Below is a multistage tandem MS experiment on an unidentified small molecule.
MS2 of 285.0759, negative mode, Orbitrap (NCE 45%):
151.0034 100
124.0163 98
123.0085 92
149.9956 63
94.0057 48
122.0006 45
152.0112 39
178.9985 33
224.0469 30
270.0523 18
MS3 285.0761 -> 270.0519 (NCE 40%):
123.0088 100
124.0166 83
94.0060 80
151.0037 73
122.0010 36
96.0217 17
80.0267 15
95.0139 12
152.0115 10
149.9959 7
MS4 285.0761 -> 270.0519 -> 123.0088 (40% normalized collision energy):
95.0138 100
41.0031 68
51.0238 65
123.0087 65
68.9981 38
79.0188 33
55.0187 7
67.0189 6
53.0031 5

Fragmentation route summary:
C16H13O5- -(CH3)-> C15H10O5- -(C9H7O2)-> C6H3O3-
adduct	[M-H]-
formula	C16H14O5
class	Flavonoids / O-methylated flavonoids
np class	Shikimates and Phenylpropanoids / Flavonoids
smiles	COc1cc2c(cc1O)OC(c1ccccc1)C(O)C2=O
name	7-Hydroxy-6-methoxydihydroflavonol
main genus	Propolis
